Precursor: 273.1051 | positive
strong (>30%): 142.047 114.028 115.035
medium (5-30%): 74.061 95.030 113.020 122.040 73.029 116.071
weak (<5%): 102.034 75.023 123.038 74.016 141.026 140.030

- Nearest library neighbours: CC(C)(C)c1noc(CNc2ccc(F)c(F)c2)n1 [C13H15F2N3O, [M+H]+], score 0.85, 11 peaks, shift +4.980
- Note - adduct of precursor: [M+H]+
- Give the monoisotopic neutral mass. 272.0972
- Formula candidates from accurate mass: C14H18ClFO2 (-0.4 ppm), C12H14F2N2O3 (+2.1 ppm), C11H19ClF2O3 (-4.6 ppm), C8H21N2O4PS (+6.8 ppm), C13H21O2PS (-8.0 ppm); 28 CHNOPSFCl formulas within 10 ppm
- Molecular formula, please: C12H14F2N2O3
- Best-matching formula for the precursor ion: C12H15F2N2O3+
- What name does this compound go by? 3-({[(3,5-difluorophenyl)carbamoyl]methyl}(methyl)amino)propanoic acid
- Assigned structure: CN(CCC(=O)O)CC(=O)Nc1cc(F)cc(F)c1
- Which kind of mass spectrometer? Bruker timsTOF Pro 2
- Energy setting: 60 eV
- Collision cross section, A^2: 164.4
